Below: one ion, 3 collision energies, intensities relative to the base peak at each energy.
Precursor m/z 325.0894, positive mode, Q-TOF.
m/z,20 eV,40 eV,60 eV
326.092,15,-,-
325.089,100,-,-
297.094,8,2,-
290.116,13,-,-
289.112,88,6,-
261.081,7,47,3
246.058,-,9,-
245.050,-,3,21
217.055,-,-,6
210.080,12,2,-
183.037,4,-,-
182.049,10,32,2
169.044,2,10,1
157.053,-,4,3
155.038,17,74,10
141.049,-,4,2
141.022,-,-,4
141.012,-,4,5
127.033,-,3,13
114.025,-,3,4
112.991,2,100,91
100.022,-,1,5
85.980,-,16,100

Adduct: [M+H]+
Fragments: 289.112 C14H17N4OS+, 261.081 C12H13N4OS+, 210.080 C10H13ClN3+, 182.049 C8H9ClN3+, 155.038 C7H8ClN2+, 127.033 C5H7N2S+, 112.991 C4H2ClN2+
Formula: C14H17ClN4OS
Smiles: CCN(C(=O)c1nc(C(C)C)ncc1Cl)c1nc(C)cs1
